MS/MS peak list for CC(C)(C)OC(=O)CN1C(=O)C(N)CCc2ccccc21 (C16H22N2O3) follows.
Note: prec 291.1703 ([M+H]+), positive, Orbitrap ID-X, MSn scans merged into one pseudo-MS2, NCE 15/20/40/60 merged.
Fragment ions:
| m/z | rel. int. | ion |
|---|---|---|
| 65.0385 | 14 |  |
| 77.0386 | 5 | C6H5+ |
| 91.0542 | 22 | C7H7+ |
| 103.0542 | 5 | C8H7+ |
| 118.0651 | 57 | C8H8N+ |
| 130.0651 | 38 | C9H8N+ |
| 131.0729 | 15 | C9H9N+ |
| 144.0808 | 15 | C10H10N+ |
| 162.0913 | 6 | C10H12NO+ |
| 164.0706 | 9 | C9H10NO2+ |
| 190.0862 | 79 | C11H12NO2+ |
| 235.1079 | 100 | C12H15N2O3+ |
